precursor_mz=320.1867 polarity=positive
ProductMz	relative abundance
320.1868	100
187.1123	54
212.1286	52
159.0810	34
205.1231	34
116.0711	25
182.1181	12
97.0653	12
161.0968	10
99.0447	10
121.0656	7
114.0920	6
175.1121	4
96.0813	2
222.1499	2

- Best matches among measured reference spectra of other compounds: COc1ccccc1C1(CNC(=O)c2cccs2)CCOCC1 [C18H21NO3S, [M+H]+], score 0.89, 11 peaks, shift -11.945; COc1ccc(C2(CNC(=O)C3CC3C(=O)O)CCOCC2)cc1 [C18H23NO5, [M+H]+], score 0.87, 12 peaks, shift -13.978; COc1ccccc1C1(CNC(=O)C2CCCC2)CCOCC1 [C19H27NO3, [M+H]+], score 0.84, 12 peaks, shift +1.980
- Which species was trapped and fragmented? [M+H]+
- Formulas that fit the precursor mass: C11H25N7O2S (+1.2 ppm), C18H25NO4 (+3.3 ppm), C8H24ClF2N9 (-5.3 ppm); 20 CHNOPSFCl formulas within 10 ppm
- MolecularFormula: C18H25NO4
- Interpreted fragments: 212.1286 C11H18NO3+, 205.1231 C13H17O2+, 187.1123 C13H15O+, 159.0810 C11H11O+, 116.0711 C5H10NO2+
- Functional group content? amide; methoxy; benzene ring
- Structure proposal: O1CCC(CNC(=O)C2CCOC2)(c2ccc(OC)cc2)CC1
- Instrument: Bruker timsTOF Pro 2
- Collision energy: 20 eV
